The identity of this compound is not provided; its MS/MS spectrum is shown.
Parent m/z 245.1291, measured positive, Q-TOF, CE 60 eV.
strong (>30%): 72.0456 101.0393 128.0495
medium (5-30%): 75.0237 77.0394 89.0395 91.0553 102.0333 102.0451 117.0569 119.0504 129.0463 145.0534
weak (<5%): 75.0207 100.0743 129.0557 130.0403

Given [M+H]+, one obtains M = 245.1291 - 1.0073 = 244.1218 Da.
Candidates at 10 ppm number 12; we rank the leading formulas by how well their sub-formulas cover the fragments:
C14H16N2O2 +2.6 ppm, 98%
C7H13FN8O +9.0 ppm, 92%
C11H17FN2O3 -2.0 ppm, 70%
C9H16F4N2O +8.0 ppm, 36%
C7H16N8S -0.2 ppm, 23%
Looks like C14H16N2O2 is the answer: fragments fit, +2.6 ppm, RDBE 8.
Working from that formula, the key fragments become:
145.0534 C9H7NO+, loss of C5H10NO
128.0495 C9H6N+, loss of C5H11NO2
117.0569 C8H7N+, loss of C6H10NO2
77.0394 C6H5+, loss of C8H12N2O2; phenyl
72.0456 C3H6NO+, loss of C11H11NO
Substructure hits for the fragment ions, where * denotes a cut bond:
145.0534 *Oc1cccc2cccnc12
128.0495 *c1cccc2cccnc12
In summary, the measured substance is CCN(CC)C(=O)Oc1cccc2cccnc12, of composition C14H16N2O2.
